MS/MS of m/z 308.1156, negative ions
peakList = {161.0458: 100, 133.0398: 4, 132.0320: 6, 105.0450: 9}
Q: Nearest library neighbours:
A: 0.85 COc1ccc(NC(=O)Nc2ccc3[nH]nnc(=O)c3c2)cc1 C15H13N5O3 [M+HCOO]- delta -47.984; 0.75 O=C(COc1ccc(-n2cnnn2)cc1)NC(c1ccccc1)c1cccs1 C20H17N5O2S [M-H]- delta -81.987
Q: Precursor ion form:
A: [M-H]-
Q: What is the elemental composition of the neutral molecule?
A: C16H15N5O2
Q: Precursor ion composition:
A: C16H14N5O2-
Q: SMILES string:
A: c12cc(NC(=O)NCCc3ccccc3)ccc1[nH]nnc2=O
Q: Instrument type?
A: Orbitrap ID-X
Q: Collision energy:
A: NCE 30%
